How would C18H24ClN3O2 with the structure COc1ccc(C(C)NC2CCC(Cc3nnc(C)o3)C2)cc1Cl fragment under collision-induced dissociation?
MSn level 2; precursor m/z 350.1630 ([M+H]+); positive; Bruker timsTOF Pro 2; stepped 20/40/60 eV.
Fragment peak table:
+++, over 30%: 169.042. ++, 5 to 30%: 134.073,182.129,154.019,103.055,119.050. +, up to 5%: 165.103,91.055,133.065,350.163.
CCS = 184.5
